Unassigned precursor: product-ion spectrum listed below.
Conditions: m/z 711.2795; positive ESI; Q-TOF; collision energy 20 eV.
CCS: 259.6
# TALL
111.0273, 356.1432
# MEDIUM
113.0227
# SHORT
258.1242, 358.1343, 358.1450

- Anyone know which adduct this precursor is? [2M+H]+
- If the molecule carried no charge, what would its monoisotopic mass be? 355.1354
- Annotated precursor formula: C38H43N6O4S2+
- Give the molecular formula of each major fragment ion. 111.0273 C6H7S+
- Give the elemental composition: C19H21N3O2S
- Anyone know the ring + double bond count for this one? 11
- Top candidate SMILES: CCCn1nc(C(=O)N(C)Cc2sccc2C)c2ccccc2c1=O
